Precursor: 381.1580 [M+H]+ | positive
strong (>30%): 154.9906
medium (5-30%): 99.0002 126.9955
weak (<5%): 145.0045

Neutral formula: C19H25ClN2O4
Product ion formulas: 154.9906 C7H4ClO2+, 126.9955 C6H4ClO+, 99.0002 C5H4Cl+
Enter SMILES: c1c(C(=O)N2CCC23CCN(C(=O)OC(C)(C)C)CC3)ccc(O)c1Cl
Instrument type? Bruker timsTOF Pro 2
Which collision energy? 60 eV
Collision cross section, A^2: 279.0
